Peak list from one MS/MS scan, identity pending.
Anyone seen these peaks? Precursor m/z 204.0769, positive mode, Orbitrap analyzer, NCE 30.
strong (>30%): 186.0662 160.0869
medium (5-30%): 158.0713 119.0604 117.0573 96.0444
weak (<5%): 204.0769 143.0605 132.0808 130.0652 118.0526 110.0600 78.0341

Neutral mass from [M+H]+: 204.0769 - 1.0073 = 203.0696 Da.
5 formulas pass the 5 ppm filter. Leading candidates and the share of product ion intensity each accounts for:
C10H9N3O2 +0.7 ppm, 100%
C7H13ClF3N +3.8 ppm, 0%
C5H12F3N3S -3.8 ppm, 0%
C7H10FN3O3 -4.9 ppm, 5%
C5H10ClN7 +4.9 ppm, 1%
C7H10FN3O3 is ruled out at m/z 160.0869, a fragment that C10H9N3O2 explains as C9H10N3+.
Top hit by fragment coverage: C10H9N3O2 [+0.7 ppm, RDBE 8]
Breaking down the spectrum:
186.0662 C10H8N3O+, loss of water (H2O)
160.0869 C9H10N3+, loss of carbon dioxide (CO2)
158.0713 C9H8N3+, loss of formic acid (or H2O + CO) (CH2O2)
Suggested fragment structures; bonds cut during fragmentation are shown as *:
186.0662 *C(=O)c1cc(C)n(-c2ccccn2)n1
160.0869 *c1cc(C)n(-c2ccccn2)n1
158.0713 *c1cc(C)n(-c2ccccn2)n1
Identified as n1(-c2ccccn2)nc(C(=O)O)cc1C (molecular formula C10H9N3O2).
